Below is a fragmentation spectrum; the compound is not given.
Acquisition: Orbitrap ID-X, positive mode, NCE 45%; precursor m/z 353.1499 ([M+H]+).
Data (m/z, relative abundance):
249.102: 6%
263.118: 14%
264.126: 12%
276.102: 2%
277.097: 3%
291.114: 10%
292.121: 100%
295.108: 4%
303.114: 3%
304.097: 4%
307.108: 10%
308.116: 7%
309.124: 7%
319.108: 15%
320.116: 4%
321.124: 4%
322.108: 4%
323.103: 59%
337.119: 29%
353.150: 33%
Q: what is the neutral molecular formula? C20H20N2O4
Assigned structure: COc1cc(-c2cc(-c3cccc(O)c3)cnc2N)cc(OC)c1OC
